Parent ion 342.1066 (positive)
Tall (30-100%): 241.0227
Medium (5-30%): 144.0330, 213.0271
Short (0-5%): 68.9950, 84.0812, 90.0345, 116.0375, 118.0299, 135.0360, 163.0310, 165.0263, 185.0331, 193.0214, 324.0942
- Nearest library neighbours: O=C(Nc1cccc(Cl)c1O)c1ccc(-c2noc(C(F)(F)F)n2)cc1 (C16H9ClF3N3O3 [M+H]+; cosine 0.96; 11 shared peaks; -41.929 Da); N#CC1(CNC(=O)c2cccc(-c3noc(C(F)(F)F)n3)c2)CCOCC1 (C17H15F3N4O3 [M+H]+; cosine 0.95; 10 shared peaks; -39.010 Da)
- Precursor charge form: [M+H]+
- MONOISOTOPIC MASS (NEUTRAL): 341.0987
- Candidate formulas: C10H20FN5O3S2 (+0.5 ppm), C9H20Cl2F3N5O (-1.1 ppm), C15H14F3N3O3 (+1.8 ppm), C11H21FN3O4PS (+5.5 ppm); 79 CHNOPSFCl formulas within 10 ppm
- Suggest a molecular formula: C15H14F3N3O3
- Predicted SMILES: FC(F)(F)c1nc(-c2ccc(C(=O)N3CCCC(O)C3)cc2)no1
- Name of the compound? 1-{4-[5-(trifluoromethyl)-1,2,4-oxadiazol-3-yl]benzoyl}piperidin-3-ol
- MS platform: Bruker timsTOF Pro 2
- Energy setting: 40 eV
- CCS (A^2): 178.1
